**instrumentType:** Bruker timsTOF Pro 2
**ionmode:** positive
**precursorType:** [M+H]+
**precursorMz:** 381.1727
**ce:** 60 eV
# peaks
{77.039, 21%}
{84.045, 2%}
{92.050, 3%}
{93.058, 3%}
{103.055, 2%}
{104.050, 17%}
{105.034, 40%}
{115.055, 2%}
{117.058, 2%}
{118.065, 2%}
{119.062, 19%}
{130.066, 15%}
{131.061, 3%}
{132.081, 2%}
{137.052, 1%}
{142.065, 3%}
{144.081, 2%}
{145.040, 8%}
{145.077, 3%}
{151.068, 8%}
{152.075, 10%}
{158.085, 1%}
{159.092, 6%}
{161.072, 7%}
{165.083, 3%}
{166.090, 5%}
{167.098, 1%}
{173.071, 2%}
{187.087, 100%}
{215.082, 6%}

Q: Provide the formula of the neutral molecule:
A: C21H21FN4O2
Q: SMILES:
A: CN1CCN(C(=O)CCCc2nnc(-c3ccccc3)o2)c2cc(F)ccc21
